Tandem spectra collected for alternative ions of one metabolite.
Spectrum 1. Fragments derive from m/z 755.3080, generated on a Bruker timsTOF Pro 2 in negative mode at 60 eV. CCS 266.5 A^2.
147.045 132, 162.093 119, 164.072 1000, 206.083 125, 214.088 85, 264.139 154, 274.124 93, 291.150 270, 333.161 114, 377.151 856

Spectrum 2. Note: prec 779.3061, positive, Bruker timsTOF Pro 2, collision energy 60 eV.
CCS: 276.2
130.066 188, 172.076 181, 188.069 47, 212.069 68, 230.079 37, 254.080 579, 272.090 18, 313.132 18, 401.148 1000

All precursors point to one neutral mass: 378.1576 from 755.3080 as [2M-H]-; 378.1584 from 779.3061 as [2M+Na]+.
Formula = C22H22N2O4
Fragments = from the [2M-H]- precursor, 377.151 C22H21N2O4-, 291.150 C19H19N2O-, 206.083 C11H12NO3-, 164.072 C9H10NO2-, 147.045 C9H7O2-
Smiles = CC(=O)N1C=Cc2ccccc2C1CC(=O)NC(Cc1ccccc1)C(=O)O
